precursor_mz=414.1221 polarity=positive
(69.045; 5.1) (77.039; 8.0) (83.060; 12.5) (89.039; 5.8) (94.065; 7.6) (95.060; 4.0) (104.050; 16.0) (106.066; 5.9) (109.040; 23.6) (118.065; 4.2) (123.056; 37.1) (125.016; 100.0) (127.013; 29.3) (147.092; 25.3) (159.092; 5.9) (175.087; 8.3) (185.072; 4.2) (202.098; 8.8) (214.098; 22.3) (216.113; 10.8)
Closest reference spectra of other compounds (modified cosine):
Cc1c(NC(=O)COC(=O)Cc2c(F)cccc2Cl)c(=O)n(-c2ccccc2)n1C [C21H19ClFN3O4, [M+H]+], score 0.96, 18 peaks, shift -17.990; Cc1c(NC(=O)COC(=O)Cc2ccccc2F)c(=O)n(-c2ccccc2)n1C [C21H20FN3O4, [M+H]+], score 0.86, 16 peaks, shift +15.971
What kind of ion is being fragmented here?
[M+H]+
State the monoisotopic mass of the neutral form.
413.1142
Candidate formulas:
C14H20ClN9O2S (-0.2 ppm), C21H20ClN3O4 (+1.4 ppm), C15H26F2N3O2PS2 (-5.8 ppm), C18H19F3N3O3P (+7.8 ppm); 190 CHNOPSFCl formulas within 10 ppm
What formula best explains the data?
C21H20ClN3O4
Lost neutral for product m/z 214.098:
C9H9ClO3
Annotated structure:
Cc1c(NC(=O)COC(=O)Cc2ccc(Cl)cc2)c(=O)n(-c2ccccc2)n1C
Instrument:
Bruker timsTOF Pro 2
CE:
60 eV
Collision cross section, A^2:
190.1
